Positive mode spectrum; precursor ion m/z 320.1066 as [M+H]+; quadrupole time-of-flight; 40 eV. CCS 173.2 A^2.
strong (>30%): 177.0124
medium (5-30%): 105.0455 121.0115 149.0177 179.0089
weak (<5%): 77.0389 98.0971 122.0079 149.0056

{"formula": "C15H17N3O3S", "smiles": "CC1CCN(C(=O)c2ccc(-c3cc[nH]n3)s2)C(C(=O)O)C1"}
